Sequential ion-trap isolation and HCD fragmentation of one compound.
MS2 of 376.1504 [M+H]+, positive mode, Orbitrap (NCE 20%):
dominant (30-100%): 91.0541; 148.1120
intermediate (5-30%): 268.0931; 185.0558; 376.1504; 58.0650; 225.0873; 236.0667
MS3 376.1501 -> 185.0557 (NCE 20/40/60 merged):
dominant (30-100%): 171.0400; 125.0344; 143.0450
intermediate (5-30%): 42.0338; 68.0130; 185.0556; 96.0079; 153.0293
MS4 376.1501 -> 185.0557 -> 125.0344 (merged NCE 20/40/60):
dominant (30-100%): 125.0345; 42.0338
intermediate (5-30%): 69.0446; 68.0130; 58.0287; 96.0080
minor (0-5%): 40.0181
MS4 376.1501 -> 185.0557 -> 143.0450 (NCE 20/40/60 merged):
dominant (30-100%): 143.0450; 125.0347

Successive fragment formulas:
C18H22N3O6+ -(C11H13NO2)-> C7H9N2O4+ -(C2H4O2)-> C5H5N2O2+
C18H22N3O6+ -(C11H13NO2)-> C7H9N2O4+ -(C2H2O)-> C5H7N2O3+
{"formula": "C18H21N3O6", "smiles": "COC(=O)c1nc(C(C)(C)NC(=O)OCc2ccccc2)n(C)c(=O)c1O"}
